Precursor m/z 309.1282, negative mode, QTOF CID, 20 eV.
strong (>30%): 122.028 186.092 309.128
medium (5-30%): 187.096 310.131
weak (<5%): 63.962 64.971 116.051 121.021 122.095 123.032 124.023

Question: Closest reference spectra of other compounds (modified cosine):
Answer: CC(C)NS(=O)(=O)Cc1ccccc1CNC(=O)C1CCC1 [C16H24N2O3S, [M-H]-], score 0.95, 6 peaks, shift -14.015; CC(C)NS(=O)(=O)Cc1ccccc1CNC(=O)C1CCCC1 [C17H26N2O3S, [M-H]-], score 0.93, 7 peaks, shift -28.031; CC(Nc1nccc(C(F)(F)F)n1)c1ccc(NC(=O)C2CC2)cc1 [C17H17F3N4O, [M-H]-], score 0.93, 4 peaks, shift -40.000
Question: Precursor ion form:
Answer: [M-H]-
Question: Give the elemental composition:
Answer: C15H22N2O3S
Question: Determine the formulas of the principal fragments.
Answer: 186.092 C12H12NO-; 122.028 C3H8NO2S-
Question: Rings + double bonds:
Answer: 6
Question: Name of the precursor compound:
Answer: N-[(2-{[(propan-2-yl)sulfamoyl]methyl}phenyl)methyl]cyclopropanecarboxamide
Question: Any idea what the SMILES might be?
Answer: CC(C)NS(=O)(=O)Cc1ccccc1CNC(=O)C1CC1
